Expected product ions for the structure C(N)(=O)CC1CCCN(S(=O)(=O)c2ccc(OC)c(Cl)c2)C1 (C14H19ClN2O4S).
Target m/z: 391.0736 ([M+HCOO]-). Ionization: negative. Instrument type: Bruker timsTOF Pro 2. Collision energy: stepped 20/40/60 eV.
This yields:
- > 30 %: 331.0524 [C13H16ClN2O4S-]
- 5–30 %: 141.9849 [C4H2N2O2S-],204.9724 [C7H6ClO3S-],345.0677 [C14H18ClN2O4S-],391.0731
- ≤ 5 %: 111.0006 [C6H4Cl-],302.0661,345.0589
Collision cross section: 183.1
